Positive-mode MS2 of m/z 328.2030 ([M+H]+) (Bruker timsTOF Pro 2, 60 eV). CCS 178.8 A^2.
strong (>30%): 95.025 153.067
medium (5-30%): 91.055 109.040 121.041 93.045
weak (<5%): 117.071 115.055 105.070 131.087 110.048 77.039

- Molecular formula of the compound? C19H25N3O2
- What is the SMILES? COCCn1ccc(C(=O)N2CCCC(C)(c3ccccc3)C2)n1
